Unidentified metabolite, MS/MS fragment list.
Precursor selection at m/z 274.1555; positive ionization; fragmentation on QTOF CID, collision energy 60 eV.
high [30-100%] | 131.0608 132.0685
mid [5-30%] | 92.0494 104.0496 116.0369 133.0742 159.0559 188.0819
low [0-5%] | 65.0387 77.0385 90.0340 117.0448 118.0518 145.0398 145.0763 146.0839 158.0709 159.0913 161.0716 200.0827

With [M+H]+ as the ion type, we get M = 274.1555 - 1.0073 = 273.1482.
Candidates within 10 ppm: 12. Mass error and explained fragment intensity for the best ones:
C8H19N9S -0.7 ppm, 53%
C15H19N3O2 +1.8 ppm, 93%
C8H16FN9O +7.5 ppm, 68%
On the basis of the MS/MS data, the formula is C15H19N3O2 (+1.8 ppm; 8 rings and double bonds).
Main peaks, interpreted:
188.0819 C10H10N3O+, loss of C5H10O
159.0559 C9H7N2O+, loss of C6H13NO
132.0685 C8H8N2+, loss of C7H12NO2
131.0608 C8H7N2+, loss of C7H13NO2
117.0448 C7H5N2+, loss of C8H15NO2
116.0369 C7H4N2+, loss of C8H16NO2
92.0494 C6H6N+, loss of C9H14N2O2
77.0385 C6H5+, loss of C9H15N3O2; phenyl
Fragments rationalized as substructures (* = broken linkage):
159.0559 *C(=O)c1ccc2c(c1)ncn2C
132.0685 *c1ccc2c(c1)ncn2C
131.0608 *c1ccc2c(c1)ncn2C
117.0448 *c1ccc2c(c1)ncn2*
Best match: 1-methyl-5-(2-methyl-1,4-oxazepane-4-carbonyl)-1H-1,3-benzodiazole (C15H19N3O2), SMILES CC1CN(C(=O)c2ccc3c(c2)ncn3C)CCCO1
